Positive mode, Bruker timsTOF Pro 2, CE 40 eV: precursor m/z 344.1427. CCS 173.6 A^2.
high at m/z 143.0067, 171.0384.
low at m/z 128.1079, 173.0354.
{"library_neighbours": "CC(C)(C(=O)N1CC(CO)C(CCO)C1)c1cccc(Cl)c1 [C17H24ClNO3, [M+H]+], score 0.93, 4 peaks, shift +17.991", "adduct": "[M+H]+", "formula": "C17H23ClFNO3", "rdbe": "6", "name": "2-(4-chloro-2-fluorophenyl)-N-{[3-(2-hydroxyethyl)oxolan-3-yl]methyl}-2-methylpropanamide", "smiles": "CC(C)(C(=O)NCC1(CCO)CCOC1)c1ccc(Cl)cc1F"}
